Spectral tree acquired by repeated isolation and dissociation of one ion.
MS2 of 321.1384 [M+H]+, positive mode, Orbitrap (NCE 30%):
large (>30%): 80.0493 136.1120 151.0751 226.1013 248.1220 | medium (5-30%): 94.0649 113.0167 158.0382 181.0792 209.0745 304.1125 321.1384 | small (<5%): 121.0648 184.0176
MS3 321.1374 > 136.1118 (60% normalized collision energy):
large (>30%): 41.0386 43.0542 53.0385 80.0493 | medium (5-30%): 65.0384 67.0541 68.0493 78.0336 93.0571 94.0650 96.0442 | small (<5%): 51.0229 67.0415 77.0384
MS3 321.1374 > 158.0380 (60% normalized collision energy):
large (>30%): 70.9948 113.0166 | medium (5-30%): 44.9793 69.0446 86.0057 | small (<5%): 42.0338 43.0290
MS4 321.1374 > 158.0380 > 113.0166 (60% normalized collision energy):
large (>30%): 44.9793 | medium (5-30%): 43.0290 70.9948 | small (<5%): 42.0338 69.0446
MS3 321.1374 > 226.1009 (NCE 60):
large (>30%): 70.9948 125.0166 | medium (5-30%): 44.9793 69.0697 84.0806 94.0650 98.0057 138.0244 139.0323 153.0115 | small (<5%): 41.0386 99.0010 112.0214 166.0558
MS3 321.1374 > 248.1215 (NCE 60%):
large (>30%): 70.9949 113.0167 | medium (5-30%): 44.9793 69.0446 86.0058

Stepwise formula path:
C15H21N4O2S+ -(C6H7N3O2S)-> C9H14N+
C15H21N4O2S+ -(C10H13NO)-> C5H8N3OS+ -(CH3NO)-> C4H5N2S+
C15H21N4O2S+ -(C5H5NO)-> C10H16N3OS+
C15H21N4O2S+ -(C2H3NO2)-> C13H18N3S+
{"formula": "C15H20N4O2S", "name": "N-[4-(2-amino-2-oxoethyl)-1,3-thiazol-2-yl]-4-methyl-2-(1H-pyrrol-1-yl)pentanamide", "smiles": "CC(C)CC(C(=O)Nc1nc(CC(N)=O)cs1)n1cccc1"}
